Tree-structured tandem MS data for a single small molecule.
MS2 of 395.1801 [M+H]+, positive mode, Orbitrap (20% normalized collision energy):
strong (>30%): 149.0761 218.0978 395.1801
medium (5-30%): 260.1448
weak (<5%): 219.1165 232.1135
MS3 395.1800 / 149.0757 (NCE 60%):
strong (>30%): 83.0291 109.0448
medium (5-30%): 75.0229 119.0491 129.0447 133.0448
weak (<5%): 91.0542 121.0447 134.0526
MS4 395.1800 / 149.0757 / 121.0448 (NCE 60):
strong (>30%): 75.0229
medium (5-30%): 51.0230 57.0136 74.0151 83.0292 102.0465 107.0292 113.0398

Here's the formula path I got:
C20H28FN2O3S+, minus C10H18N2O3S gives C10H10F+, minus C2H4 gives C8H6F+
Formula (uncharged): C20H27FN2O3S
Give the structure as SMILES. O=C(N1CCC(N2CCS(=O)(=O)CC2)CC1)C1(c2cccc(F)c2)CCC1
